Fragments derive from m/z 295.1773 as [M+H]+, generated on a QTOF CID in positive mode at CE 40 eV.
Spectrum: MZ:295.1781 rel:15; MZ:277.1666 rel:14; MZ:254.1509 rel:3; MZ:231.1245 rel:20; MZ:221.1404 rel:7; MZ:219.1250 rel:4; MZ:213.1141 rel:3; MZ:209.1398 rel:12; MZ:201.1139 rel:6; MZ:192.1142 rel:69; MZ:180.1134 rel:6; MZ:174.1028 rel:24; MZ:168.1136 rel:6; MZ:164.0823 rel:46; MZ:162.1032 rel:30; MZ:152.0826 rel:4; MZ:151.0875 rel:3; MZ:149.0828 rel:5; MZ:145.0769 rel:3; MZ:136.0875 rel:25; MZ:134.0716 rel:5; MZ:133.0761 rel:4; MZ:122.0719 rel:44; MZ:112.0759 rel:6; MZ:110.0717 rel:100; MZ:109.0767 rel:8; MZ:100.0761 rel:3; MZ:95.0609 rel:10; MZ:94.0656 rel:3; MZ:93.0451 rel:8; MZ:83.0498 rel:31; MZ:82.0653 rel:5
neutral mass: 294.1692
formula: C14H22N4O3
rdbe: 6
smiles: CCOCC(=O)NC1CCOCC1Nc1ccnc(C)n1
